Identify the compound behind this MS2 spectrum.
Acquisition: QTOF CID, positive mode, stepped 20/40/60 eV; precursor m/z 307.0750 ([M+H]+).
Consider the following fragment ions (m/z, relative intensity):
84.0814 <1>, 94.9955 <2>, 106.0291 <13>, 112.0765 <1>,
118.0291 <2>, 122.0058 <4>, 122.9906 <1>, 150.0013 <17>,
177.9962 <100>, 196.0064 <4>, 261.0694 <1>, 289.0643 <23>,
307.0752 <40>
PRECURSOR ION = C14H15N2O4S+
NEUTRAL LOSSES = H2O (water) to 289.0643
FORMULA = C14H14N2O4S
SMILES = O=C(O)C1CCCN(C(=O)c2csc(-c3ccoc3)n2)C1
